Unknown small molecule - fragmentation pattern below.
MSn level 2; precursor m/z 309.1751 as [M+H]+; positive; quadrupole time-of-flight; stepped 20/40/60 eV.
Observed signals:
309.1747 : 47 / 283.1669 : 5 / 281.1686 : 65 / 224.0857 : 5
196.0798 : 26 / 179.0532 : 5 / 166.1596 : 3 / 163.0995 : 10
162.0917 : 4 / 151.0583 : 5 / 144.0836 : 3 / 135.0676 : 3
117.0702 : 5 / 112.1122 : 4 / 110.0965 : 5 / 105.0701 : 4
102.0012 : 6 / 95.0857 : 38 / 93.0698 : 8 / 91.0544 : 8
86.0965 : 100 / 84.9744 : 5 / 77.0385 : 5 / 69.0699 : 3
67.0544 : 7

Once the [M+H]+ adduct is accounted for, M = 309.1751 - 1.0073 = 308.1678 Da.
Exam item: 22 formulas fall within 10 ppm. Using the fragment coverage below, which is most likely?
C15H24N4OS +2.4 ppm, 98%
C17H25ClN2O +7.4 ppm, 82%
C16H25N2O2P +8.0 ppm, 82%
In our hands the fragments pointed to C15H24N4OS: +2.4 ppm, RDBE 6.
Product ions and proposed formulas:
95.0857 C7H11+, loss of C8H14N4OS
93.0698 C7H9+, loss of C8H16N4OS
91.0544 C7H7+, loss of C8H18N4OS
86.0965 C5H12N+, loss of C10H13N3OS
67.0544 C5H7+, loss of C10H18N4OS
For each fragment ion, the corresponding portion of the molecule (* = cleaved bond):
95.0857 *CC1(*)CCCCC1
93.0698 *CC1(*)CCCCC1
86.0965 *N1CCCCC1
Best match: N-{[1-(piperidin-1-yl)cyclohexyl]methyl}-1,2,3-thiadiazole-5-carboxamide (C15H24N4OS), SMILES O=C(NCC1(N2CCCCC2)CCCCC1)c1cnns1
